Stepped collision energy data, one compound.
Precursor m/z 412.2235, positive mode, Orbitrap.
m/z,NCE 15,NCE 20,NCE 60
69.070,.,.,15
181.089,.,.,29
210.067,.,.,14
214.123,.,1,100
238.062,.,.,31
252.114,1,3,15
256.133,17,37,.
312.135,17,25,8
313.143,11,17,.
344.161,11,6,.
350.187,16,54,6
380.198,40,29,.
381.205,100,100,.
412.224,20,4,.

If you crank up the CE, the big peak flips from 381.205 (C22H27N3O3+) to 214.123 (C14H16NO+).
What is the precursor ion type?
[M+H]+
Identify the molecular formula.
C23H29N3O4
Tentative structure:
C=CC(C)(C)C12C=C(OC)C(=O)N3C(C(C)C)C(=O)NC31N(OC)c1ccccc12
